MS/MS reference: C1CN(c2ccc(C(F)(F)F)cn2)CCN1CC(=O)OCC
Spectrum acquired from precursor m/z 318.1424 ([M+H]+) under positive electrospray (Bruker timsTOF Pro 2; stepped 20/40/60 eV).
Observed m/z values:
(189.064, 100)
(318.143, 45)
(146.022, 22)
(215.080, 19)
(162.053, 6)
(244.106, 4)
(163.049, 4)
(126.015, 4)
Ion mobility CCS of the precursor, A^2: 174.3
